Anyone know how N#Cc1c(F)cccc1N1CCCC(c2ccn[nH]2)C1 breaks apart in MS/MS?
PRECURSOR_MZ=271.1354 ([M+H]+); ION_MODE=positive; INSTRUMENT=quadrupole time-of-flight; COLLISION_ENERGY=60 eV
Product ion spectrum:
ms2 = [(185.064,60,"C12H8FN+"),(172.056,51,"C11H7FN+"),(149.052,44,"C8H6FN2+"),(147.037,53,"C8H4FN2+"),(122.041,38,"C7H5FN+"),(119.061,23,"C7H7N2+"),(109.045,38,"C7H6F+"),(102.034,41,"C7H4N+"),(95.030,23,"C6H4F+"),(92.050,25,"C6H6N+"),(81.046,100,"C4H5N2+"),(80.050,23,"C5H6N+")]
CCS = 156.1
